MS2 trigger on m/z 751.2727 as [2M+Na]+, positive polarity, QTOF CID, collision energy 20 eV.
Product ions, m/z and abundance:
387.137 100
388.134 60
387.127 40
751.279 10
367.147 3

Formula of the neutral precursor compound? C21H20N2O4
